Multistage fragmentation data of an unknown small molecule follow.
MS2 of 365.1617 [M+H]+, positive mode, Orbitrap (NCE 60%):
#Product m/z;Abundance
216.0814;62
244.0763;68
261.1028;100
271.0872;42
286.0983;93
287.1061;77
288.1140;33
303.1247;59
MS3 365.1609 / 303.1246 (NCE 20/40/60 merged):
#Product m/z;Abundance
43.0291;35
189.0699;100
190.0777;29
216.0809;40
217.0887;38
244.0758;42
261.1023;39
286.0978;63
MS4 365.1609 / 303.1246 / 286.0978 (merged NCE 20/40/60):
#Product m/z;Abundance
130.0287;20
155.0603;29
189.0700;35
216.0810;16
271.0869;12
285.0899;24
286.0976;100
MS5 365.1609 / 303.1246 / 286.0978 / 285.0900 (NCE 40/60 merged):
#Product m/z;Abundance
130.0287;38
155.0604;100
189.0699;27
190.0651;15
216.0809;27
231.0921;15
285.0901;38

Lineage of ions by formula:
C20H21N4O3+, minus C2H6O2 gives C18H15N4O+, minus H3N gives C18H12N3O+, minus H gives C18H11N3O+
1. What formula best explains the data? C20H20N4O3
2. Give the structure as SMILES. CON=C(N)c1ccc(-c2ccc(-c3ccc(C(N)=NOC)cc3)o2)cc1
